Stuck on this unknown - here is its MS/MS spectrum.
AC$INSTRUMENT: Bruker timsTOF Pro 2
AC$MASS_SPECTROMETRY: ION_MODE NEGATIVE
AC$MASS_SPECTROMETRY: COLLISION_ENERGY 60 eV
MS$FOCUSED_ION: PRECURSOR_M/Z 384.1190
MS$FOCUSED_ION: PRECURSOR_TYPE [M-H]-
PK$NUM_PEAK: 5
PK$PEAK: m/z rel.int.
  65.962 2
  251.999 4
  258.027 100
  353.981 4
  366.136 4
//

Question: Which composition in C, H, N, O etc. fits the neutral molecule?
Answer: C20H20FN3O2S
Question: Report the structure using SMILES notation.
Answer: O=c1[nH]c(CN2CCOC3CCCC32)nc2cc(-c3ccc(F)cc3)sc12
